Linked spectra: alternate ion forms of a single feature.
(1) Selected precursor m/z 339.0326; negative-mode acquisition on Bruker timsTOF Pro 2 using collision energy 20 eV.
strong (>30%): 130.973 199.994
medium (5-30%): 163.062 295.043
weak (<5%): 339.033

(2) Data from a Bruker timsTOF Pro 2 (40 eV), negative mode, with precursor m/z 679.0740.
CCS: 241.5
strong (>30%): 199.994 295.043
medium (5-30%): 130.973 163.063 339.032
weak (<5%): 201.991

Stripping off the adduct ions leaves 340.0399 from 339.0326 as [M-H]-; 340.0406 from 679.0740 as [2M-H]-.
1. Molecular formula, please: C13H13ClN4O3S
2. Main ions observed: from the [2M-H]- precursor, 339.032 C13H12ClN4O3S-, 199.994 C8H7ClNOS-, 163.063 C7H7N4O-, 130.973 C5H4ClS-
3. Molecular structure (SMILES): Cc1csc(C(=O)N2Cc3nnc(C)n3CC2C(=O)O)c1Cl
